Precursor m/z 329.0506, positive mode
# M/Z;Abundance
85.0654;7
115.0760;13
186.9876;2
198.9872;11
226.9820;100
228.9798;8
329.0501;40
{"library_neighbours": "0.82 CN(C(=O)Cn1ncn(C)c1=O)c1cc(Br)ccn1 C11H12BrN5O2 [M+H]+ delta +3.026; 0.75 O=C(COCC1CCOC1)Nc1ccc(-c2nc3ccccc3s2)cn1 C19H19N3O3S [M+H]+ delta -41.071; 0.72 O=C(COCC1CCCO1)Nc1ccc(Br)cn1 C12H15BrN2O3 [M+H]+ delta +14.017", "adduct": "[M+H]+", "formula": "C13H17BrN2O3", "precursor_ion": "C13H18BrN2O3+", "groups": "amide; pyridine; aryl bromide", "smiles": "C(OCC(=O)Nc1nccc(C)c1Br)C1CCCO1", "instrument": "Bruker timsTOF Pro 2", "collision_energy": "20 eV", "ccs": "162.0"}
